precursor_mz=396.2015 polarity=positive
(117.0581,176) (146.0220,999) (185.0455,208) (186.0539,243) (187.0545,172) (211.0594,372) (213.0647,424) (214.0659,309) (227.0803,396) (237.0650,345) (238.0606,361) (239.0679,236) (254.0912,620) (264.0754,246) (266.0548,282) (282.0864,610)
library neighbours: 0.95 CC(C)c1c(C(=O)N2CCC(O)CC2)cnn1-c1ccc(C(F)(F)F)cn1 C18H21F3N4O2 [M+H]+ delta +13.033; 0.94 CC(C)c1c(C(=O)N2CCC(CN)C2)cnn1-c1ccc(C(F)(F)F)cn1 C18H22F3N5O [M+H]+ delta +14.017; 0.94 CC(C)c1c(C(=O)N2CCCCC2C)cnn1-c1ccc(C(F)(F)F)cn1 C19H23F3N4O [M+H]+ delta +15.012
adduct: [M+H]+
neutral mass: 395.1933
formula: C19H24F3N5O
groups: amide, secondary amine, pyridine, pyrrolidine, pyrazole, trifluoromethyl
smiles: CNCC1CCN(C(=O)c2cnn(-c3ccc(C(F)(F)F)cn3)c2C(C)C)C1
instrument: Bruker timsTOF Pro 2
collision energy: 60 eV
ccs: 197.4
